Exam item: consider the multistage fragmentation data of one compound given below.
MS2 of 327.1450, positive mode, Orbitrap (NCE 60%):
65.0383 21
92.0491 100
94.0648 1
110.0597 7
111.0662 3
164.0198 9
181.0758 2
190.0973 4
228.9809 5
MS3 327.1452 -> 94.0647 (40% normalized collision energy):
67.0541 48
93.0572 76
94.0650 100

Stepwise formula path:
C17H19N4O3+ -(C11H11N3O3)-> C6H8N+
adduct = [M+H]+
formula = C17H18N4O3
smiles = O=C1CCCN1c1cc(CNC(=O)OCc2cccnc2)ccn1
